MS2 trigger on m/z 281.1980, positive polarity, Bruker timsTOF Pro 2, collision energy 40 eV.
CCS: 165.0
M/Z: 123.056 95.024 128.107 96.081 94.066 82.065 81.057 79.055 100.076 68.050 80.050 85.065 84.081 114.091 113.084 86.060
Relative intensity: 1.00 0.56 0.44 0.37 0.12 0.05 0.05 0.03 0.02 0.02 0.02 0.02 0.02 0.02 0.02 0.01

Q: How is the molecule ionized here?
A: [M+H]+
Q: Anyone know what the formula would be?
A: C14H24N4O2
Q: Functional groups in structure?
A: amide; methoxy; tertiary amine; pyrrolidine; pyrazole
Q: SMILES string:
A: C1C(OC)CC(CN(C)C(=O)c2cnn(CC)c2)N1C
